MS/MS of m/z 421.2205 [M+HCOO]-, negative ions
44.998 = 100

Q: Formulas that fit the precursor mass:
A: C18H28N6O3 (0.0 ppm), C20H31F3O3 (-0.6 ppm), C13H31F3N6OS (-2.4 ppm); 21 CHNOPSFCl formulas within 5 ppm
Q: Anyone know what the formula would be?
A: C18H28N6O3
Q: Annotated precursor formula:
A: C19H29N6O5-
Q: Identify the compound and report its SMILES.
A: c1c(N2CCC(NCc3c(C)nn(CCO)c3C)C2)n(C)c(=O)n(C)c1=O
Q: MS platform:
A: Orbitrap ID-X
Q: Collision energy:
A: NCE 15
